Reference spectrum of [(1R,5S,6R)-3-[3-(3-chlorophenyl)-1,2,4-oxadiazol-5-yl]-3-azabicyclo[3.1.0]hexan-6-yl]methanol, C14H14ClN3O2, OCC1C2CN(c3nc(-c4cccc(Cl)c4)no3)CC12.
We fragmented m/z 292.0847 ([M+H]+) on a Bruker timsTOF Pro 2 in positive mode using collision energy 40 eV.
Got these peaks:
> 30 %:
77.0388 [C6H5+], 79.0544 [C6H7+]
5–30 %:
67.0543 [C5H7+], 69.0704 [C5H9+], 94.0655 [C6H8N+], 96.0441 [C5H6NO+], 110.9999 [C6H4Cl+], 118.0529 [C7H6N2+], 153.0221 [C7H6ClN2+], 179.0005 [C8H4ClN2O+]
≤ 5 %:
65.0389 [C5H5+], 78.0342 [C5H4N+], 82.0288, 97.0648 [C6H9O+], 104.0493
Collision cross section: 170.6
